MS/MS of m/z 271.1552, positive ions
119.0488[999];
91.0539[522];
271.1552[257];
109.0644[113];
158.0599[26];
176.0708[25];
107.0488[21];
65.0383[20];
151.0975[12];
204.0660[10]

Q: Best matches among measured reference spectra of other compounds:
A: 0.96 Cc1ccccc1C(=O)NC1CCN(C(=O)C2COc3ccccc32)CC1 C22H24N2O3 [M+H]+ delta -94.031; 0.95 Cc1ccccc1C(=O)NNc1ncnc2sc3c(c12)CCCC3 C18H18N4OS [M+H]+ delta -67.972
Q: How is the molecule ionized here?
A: [M+H]+
Q: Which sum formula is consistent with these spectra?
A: C15H18N4O
Q: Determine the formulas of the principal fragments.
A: 119.0488 C8H7O+; 91.0539 C7H7+
Q: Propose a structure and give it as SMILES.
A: n1[nH]c(C)nc1C1CCN(C(=O)c2ccccc2C)C1
Q: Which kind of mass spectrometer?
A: Orbitrap ID-X
Q: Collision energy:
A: stepped or merged NCE 20/30/60
